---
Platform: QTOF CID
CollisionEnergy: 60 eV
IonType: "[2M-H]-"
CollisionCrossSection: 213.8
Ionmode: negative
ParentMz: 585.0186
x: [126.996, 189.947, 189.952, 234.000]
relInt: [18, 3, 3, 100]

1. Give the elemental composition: C10H12ClNO5S
2. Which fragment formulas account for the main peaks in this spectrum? 234.000 C8H9ClNO3S-, 126.996 C6H4ClO-
3. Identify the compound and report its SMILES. CCNS(=O)(=O)c1ccc(OCC(=O)O)c(Cl)c1
4. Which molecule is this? 2-[2-chloro-4-(ethylsulfamoyl)phenoxy]acetic acid
